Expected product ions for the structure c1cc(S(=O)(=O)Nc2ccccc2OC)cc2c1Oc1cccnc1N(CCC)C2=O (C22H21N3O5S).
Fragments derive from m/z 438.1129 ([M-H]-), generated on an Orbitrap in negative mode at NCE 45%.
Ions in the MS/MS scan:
mz 216.0895 abund 4; mz 253.0973 abund 37; mz 317.0590 abund 74; mz 342.1244 abund 7; mz 358.1187 abund 100; mz 359.1263 abund 32; mz 422.0793 abund 4; mz 423.0889 abund 7; mz 438.1126 abund 10
